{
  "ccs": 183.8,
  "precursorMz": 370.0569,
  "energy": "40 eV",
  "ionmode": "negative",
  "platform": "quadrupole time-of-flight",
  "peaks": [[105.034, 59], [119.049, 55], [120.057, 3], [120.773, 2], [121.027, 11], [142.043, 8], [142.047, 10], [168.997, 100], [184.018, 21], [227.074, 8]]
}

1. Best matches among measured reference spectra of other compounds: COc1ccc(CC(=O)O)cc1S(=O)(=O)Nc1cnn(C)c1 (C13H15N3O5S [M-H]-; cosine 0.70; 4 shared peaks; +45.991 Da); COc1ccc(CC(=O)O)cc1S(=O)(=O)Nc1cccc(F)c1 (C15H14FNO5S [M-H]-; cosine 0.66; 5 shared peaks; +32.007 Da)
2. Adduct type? [M-H]-
3. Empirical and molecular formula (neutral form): C16H15F2NO5S
4. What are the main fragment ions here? 142.047 C7H6F2N-; 119.049 C8H7O-; 105.034 C7H5O-
5. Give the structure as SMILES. COc1ccc(CC(=O)O)cc1S(=O)(=O)N(C)c1ccc(F)c(F)c1
6. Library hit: 2-{3-[(3,4-difluorophenyl)(methyl)sulfamoyl]-4-methoxyphenyl}acetic acid
